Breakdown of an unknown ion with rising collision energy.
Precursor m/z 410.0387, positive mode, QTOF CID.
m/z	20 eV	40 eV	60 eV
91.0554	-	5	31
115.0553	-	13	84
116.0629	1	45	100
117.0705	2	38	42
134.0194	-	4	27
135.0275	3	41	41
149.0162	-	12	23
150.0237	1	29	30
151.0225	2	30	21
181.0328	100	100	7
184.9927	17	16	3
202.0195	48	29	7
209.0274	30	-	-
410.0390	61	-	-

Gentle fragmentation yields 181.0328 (C9H9O2S+) as the main ion, while stronger fragmentation makes 116.0629 (C9H8+) the main ion.
adduct	[M+H]+
formula	C19H17Cl2NO3S
smiles	O=C(NC1(c2c(Cl)cccc2Cl)CC1)C1CCS(=O)(=O)c2ccccc21
